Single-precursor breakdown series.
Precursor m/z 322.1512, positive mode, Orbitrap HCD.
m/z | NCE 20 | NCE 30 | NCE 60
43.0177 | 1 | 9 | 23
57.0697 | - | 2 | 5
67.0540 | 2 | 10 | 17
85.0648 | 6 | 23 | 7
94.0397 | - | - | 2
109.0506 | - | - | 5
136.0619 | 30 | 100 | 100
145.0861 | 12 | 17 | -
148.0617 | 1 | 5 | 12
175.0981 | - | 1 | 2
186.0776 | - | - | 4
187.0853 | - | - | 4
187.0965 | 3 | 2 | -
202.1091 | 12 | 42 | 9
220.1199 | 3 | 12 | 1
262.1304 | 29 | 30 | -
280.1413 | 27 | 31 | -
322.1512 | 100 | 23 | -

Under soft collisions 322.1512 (C14H20N5O4+) leads; under hard collisions 136.0619 (C5H6N5+) leads.
- Ion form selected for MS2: [M+H]+
- Which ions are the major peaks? 280.1413 C12H18N5O3+, 262.1304 C12H16N5O2+, 220.1199 C10H14N5O+, 202.1091 C10H12N5+, 148.0617 C6H6N5+, 145.0861 C7H13O3+, 136.0619 C5H6N5+, 85.0648 C5H9O+
- What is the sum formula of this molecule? C14H19N5O4
- Can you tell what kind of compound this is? Organoheterocyclic compounds > Imidazopyrimidines > Purines and purine derivatives
- Write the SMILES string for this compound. CC(=O)OCC(CCn1cnc2cnc(N)nc21)COC(C)=O
- Any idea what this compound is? famciclovir
